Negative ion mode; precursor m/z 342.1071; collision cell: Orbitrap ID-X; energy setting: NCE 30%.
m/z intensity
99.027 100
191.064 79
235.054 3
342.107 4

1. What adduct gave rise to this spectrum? [M-H]-
2. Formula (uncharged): C18H18FN3OS
3. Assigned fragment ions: 191.064 C10H11N2S-
4. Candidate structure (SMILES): Cc1ccc(NC(=O)c2sc(-n3cccc3)nc2C(C)C)cc1F
5. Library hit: N-(3-FLUORO-4-METHYLPHENYL)-4-(PROPAN-2-YL)-2-(1H-PYRROL-1-YL)-1,3-THIAZOLE-5-CARBOXAMIDE
